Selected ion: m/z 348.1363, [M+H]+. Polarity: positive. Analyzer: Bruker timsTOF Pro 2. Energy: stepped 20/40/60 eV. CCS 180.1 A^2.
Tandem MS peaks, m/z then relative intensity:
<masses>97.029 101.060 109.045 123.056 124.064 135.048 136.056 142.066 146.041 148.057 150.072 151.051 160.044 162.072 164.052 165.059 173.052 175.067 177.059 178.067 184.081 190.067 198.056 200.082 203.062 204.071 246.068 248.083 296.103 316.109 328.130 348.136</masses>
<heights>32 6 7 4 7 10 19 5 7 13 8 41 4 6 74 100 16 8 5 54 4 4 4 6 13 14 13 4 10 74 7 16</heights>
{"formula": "C17H18FN3O4", "smiles": "COC1(c2nnc(COc3ccc4[nH]c(C)cc4c3F)o2)CCOC1"}
